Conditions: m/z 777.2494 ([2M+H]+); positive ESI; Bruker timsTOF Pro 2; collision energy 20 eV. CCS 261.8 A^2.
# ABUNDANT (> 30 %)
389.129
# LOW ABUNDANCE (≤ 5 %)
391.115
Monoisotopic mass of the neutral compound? 388.1205. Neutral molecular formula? C18H20N4O4S. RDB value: 11.
